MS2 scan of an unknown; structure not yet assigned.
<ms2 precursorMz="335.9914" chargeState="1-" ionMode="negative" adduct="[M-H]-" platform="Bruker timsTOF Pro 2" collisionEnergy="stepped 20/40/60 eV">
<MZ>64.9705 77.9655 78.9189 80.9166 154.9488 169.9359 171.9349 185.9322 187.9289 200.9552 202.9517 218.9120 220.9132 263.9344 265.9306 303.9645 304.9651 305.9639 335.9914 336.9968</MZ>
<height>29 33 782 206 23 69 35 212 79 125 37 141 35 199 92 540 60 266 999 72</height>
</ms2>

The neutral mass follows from [M-H]- as 335.9914 + 1.0073 = 336.9987 Da.
The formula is C11H16BrNO4S (+1.0 ppm, RDBE 4).
Working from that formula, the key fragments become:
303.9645 C10H11BrNO3S-, loss of methanol (CH4O)
263.9344 C7H7BrNO3S-, loss of C4H8O
218.9120 C6H4BrO2S-, loss of C5H11NO2
169.9359 C6H3BrO-, loss of C5H12NO3S
78.9189 Br-, loss of C11H15NO4S; bromide
77.9655 NO2S-, loss of C11H15BrO2
Pieces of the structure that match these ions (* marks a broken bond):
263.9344 *NS(=O)(=O)c1cc(Br)ccc1OC
218.9120 *c1ccc(Br)cc1S(*)(=O)=O
169.9359 *Oc1ccc(Br)cc1*
77.9655 *NS(*)(=O)=O
Conclusion: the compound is c1cc(Br)cc(S(=O)(=O)NC(CC)CO)c1OC, formula C11H16BrNO4S.
